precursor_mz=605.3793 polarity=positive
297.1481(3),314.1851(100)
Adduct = [2M+Na]+
Formula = C16H25N3O2
Instrument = Bruker timsTOF Pro 2
Collision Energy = 40 eV
Ccs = 227.8
